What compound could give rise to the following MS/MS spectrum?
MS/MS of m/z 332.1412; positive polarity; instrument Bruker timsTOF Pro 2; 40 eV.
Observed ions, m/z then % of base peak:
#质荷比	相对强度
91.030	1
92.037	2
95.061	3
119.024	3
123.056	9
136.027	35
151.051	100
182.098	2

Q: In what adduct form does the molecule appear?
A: [M+H]+
Q: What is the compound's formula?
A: C17H18FN3O3
Q: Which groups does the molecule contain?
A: methoxy, urea, benzene ring, pyridine, morpholine, aryl fluoride
Q: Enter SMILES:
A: C1COC(c2ccc(F)cc2)CN1C(=O)Nc1cccnc1OC
